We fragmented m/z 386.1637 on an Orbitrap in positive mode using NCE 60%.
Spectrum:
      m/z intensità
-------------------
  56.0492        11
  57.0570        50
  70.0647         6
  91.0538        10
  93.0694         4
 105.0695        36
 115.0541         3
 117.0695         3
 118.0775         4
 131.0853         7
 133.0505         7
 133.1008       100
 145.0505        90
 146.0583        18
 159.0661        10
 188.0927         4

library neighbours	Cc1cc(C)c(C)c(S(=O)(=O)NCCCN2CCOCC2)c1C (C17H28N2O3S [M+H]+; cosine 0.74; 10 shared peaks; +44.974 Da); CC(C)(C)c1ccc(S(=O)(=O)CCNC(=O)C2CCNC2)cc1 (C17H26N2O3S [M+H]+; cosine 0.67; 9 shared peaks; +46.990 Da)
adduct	[M+H]+
neutral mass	385.1572
formula	C19H23N5O2S
groups	nitrile, sulfonamide, benzene ring
smiles	Cc1cc(C)c(C)c(S(=O)(=O)N(C)C2CN(c3nccnc3C#N)C2)c1C
